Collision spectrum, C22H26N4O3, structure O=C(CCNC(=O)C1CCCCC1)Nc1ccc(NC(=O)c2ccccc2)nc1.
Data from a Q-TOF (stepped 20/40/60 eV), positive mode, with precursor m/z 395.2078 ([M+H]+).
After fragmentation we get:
ms2:
  77.0390: 9.7  # C6H5+
  83.0860: 33.7  # C6H11+
  93.0451: 4.4  # C5H5N2+
  105.0339: 25.1  # C7H5O+
  111.0809: 6.9  # C7H11O+
  112.1126: 5.4  # C7H14N+
  135.0558: 6.6  # C7H7N2O+
  147.0558: 9.3  # C8H7N2O+
  164.0823: 2.2  # C8H10N3O+
  182.1180: 9.5  # C10H16NO2+
  196.0875: 17.3  # C12H10N3+
  214.0980: 30.8  # C12H12N3O+
  238.0981: 2.8  # C14H12N3O+
  250.0979: 12.5  # C15H12N3O+
  256.1079: 2.6  # C14H14N3O2+
  267.1243: 4.8  # C15H15N4O+
  268.1092: 11.4  # C15H14N3O2+
  285.1349: 16.8  # C15H17N4O2+
  377.1986: 2.5  # C22H25N4O2+
  395.2088: 100.0  # C22H27N4O3+
Collision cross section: 209.2
